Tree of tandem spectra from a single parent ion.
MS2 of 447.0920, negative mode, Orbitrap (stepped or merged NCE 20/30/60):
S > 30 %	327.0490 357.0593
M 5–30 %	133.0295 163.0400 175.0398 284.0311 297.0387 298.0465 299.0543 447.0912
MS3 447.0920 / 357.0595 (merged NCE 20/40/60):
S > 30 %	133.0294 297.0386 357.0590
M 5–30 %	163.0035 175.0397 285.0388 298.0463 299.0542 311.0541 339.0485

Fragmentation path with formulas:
C21H19O11-, minus C3H6O3 gives C18H13O8-
adduct	[M-H]-
formula	C21H20O11
np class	Shikimates and Phenylpropanoids > Flavonoids > Flavones
smiles	O=c1cc(-c2ccc(O)c(O)c2)oc2c(C3OC(CO)C(O)C(O)C3O)c(O)cc(O)c12
name	Orientin
reported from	Passiflora incarnata, Vitex polygama, Trollius chinensis and others
